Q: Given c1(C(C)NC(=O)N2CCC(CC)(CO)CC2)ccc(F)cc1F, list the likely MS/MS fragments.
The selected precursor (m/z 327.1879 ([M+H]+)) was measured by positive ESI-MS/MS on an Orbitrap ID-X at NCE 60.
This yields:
55.0541; 619 C4H7+
56.0493; 248 C3H6N+
84.0805; 651 C5H10N+
91.0541; 301 C7H7+
121.0446; 433 C8H6F+
126.1275; 480 C8H16N+
141.0509; 1000 C8H7F2+
144.1382; 382 C8H18NO+
